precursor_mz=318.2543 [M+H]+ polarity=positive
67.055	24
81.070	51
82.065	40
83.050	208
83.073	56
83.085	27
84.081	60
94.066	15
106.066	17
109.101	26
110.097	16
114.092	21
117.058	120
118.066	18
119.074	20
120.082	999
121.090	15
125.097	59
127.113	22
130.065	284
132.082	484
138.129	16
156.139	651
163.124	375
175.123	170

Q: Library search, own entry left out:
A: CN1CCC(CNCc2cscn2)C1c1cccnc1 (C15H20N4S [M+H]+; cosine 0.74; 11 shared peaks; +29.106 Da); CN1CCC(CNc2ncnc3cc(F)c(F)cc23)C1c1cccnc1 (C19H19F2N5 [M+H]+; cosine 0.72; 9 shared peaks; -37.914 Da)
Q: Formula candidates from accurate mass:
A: C19H31N3O (+1.0 ppm), C18H36ClNO (-4.8 ppm), C12H28FN9 (+5.8 ppm), C16H35N3OS (-9.6 ppm); 6 CHNOPSFCl formulas within 10 ppm
Q: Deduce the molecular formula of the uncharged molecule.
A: C19H31N3O
Q: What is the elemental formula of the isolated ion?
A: C19H32N3O+
Q: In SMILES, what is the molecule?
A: CC(CC1CCOCC1)NCC1CCN(C)C1c1cccnc1
Q: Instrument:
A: Bruker timsTOF Pro 2
Q: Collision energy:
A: 40 eV
Q: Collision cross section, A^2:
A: 181.9
